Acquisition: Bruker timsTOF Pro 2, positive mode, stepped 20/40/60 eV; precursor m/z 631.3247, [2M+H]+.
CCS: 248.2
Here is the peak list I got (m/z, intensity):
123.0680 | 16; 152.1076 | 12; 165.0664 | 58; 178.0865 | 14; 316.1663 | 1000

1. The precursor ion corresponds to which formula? C34H43N6O6+
2. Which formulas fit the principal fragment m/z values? 316.1663 C17H22N3O3+, 165.0664 C8H9N2O2+
3. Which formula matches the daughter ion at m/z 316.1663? C17H22N3O3+
4. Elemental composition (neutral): C17H21N3O3
5. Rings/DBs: 9
6. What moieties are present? amide; pyridine
7. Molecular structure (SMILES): Cc1cc(CNC(=O)c2noc3c2CC(C)(C)CC3)cc(=O)[nH]1
